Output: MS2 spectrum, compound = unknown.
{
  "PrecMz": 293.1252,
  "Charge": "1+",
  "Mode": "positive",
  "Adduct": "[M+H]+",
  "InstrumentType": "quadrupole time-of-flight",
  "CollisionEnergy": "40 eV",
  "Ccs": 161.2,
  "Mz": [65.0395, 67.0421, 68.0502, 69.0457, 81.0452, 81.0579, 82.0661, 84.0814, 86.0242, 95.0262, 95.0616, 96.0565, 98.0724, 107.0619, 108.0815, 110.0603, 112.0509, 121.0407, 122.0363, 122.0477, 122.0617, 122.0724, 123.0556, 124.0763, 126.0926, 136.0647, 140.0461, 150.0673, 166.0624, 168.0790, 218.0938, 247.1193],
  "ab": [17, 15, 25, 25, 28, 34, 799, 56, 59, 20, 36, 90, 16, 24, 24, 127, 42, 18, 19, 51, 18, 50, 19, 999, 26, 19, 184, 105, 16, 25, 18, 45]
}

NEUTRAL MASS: 292.1172
PRECURSOR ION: C13H17N4O4+
FRAGMENTS: 150.0673 C7H8N3O+, 140.0461 C5H6N3O2+, 124.0763 C7H10NO+, 110.0603 C6H8NO+, 82.0661 C5H8N+
FORMULA: C13H16N4O4
RDBE: 8
GROUPS: carboxylic acid; amide; pyrazole
SMILES: Cc1noc(C)c1C(C)C(=O)Nc1cnn(CC(=O)O)c1
